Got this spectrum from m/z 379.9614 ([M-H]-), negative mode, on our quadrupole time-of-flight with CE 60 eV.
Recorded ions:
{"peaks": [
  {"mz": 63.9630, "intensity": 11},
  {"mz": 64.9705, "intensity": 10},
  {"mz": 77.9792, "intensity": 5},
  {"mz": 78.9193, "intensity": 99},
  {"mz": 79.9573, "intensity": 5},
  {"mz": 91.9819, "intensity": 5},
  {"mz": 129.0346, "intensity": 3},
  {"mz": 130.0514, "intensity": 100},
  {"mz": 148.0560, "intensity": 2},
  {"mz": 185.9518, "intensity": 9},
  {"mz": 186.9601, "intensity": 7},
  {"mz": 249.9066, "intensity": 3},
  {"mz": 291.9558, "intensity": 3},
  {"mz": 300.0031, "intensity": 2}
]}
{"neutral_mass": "380.9682", "formula": "C12H13BrFNO5S", "groups": "carboxylic acid, sulfonamide, benzene ring, morpholine, aryl fluoride, aryl bromide", "smiles": "C1COC(C(=O)O)CN1S(=O)(=O)Cc1ccc(Br)c(F)c1"}
